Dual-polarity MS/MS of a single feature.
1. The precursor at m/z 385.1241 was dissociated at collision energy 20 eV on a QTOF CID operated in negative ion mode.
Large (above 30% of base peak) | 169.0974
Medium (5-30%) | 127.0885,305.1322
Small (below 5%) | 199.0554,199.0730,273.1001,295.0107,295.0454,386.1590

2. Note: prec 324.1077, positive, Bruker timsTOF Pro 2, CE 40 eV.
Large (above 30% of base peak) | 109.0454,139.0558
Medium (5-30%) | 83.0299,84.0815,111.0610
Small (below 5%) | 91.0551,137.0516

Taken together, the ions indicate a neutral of 340.1259 from 385.1241 as [M+HCOO]-, 340.1270 from 324.1077 as [M+H-NH3]+.
Based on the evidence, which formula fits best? C16H21FN2O3S
Product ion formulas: from the [M+H-NH3]+ precursor, 139.0558 C8H8FO+; 111.0610 C7H8F+; 109.0454 C7H6F+; 84.0815 C5H10N+; 83.0299 C5H4F+
Structure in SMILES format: COc1ccc(F)cc1CSCC(=O)N1CCCCC1C(N)=O
